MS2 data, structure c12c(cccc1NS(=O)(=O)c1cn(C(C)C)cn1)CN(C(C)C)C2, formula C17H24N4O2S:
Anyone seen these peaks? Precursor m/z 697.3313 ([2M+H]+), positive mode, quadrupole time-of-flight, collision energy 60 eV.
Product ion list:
Dominant (> 30 %): 307.1191	349.1690
Intermediate (5–30 %): 133.0736	133.0767	175.1233
Minor (≤ 5 %): 111.0921	133.0790	161.1076	161.1116	173.1086	265.0726
CCS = 257.2
